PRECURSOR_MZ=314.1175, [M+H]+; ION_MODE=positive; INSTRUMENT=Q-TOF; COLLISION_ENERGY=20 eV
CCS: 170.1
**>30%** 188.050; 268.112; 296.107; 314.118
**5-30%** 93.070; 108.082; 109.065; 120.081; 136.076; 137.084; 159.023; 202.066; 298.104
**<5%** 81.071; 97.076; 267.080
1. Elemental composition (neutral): C13H19N3O4S
2. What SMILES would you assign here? Cc1cnn(C)c1S(=O)(=O)N1CCC2(CC1)CC2C(=O)O
